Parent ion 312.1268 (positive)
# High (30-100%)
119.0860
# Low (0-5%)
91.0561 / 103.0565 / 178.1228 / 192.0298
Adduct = [M+H]+
Neutral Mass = 311.1191
Formula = C15H21NO4S
Smiles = Cc1ccc(C)c(COC(=O)CN2CCS(=O)(=O)CC2)c1
Name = (2,5-dimethylphenyl)methyl 2-(1,1-dioxo-1lambda6-thiomorpholin-4-yl)acetate
Instrument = Bruker timsTOF Pro 2
Collision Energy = 20 eV
Ccs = 225.2
